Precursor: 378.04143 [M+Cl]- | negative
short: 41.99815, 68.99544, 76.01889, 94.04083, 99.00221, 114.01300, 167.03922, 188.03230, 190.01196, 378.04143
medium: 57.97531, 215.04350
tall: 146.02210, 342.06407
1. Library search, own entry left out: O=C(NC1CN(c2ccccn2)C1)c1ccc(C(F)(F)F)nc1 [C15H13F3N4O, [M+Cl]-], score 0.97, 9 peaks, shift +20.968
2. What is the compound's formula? C13H12F3N5OS
3. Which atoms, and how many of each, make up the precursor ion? C13H12ClF3N5OS-
4. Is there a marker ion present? 41.99815 = cyanate
5. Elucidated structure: Cc1nnc(N2CC(NC(=O)c3ccc(C(F)(F)F)nc3)C2)s1
6. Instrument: Orbitrap ID-X
7. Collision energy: stepped or merged NCE 15/20/60
